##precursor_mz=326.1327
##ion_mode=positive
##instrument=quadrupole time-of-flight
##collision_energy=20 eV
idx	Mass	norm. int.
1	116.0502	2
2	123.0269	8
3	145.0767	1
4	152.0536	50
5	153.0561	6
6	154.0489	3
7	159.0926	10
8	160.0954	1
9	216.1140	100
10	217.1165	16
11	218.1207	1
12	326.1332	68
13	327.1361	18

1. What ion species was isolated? [M+H]+
2. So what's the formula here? C18H19N3OS
3. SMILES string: CN(Cc1cccc(C#N)c1)C(=O)CN1CCc2sccc2C1
4. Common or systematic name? N-[(3-cyanophenyl)methyl]-N-methyl-2-{4H,5H,6H,7H-thieno[3,2-c]pyridin-5-yl}acetamide
